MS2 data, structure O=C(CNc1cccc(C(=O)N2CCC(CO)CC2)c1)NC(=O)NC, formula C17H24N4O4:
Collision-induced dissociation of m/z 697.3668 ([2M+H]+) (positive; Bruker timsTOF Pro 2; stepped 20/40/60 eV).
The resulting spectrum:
dominant (> 30 %): 318.1449 [C16H20N3O4+], 349.1876 [C17H25N4O4+] | intermediate (5–30 %): 203.0456 [C10H7N2O3+], 247.1436 [C14H19N2O2+] | minor (≤ 5 %): 177.0660 [C9H9N2O2+]
